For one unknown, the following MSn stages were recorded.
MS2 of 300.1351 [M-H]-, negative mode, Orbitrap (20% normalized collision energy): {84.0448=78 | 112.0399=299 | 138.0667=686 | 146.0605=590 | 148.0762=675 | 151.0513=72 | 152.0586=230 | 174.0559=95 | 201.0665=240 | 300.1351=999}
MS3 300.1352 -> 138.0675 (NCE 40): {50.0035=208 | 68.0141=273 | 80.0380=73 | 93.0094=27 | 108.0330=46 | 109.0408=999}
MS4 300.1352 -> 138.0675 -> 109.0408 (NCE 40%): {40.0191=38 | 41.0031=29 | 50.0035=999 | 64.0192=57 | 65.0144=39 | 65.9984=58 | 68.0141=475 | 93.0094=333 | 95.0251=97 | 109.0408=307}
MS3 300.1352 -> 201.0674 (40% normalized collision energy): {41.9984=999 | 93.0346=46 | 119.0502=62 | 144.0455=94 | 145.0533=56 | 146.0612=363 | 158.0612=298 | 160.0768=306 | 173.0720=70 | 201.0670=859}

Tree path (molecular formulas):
C16H18N3O3- -(C10H10O2)-> C6H8N3O- -(CH3N)-> C5H5N2O-
Q: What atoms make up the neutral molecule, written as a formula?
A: C16H19N3O3
Q: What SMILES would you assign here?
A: CCc1onc(C)c1NC(=O)N1CCc2ccc(O)cc2C1
